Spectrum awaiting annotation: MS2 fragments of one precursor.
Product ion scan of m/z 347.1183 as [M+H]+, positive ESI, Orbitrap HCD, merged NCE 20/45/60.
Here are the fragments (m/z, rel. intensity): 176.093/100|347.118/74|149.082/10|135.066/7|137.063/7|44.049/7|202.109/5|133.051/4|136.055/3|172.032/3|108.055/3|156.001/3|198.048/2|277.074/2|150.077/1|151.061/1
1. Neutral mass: 346.1109
2. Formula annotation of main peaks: 176.093 C8H10N5+, 135.066 C6H7N4+, 44.049 C2H6N+
3. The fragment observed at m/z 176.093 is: C8H10N5+
4. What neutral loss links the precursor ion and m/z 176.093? C8H7ClFN
5. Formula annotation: C16H16ClFN6
6. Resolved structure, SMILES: Cn1cnc2c(N3CCN(c4ccc(F)c(Cl)c4)CC3)ncnc21
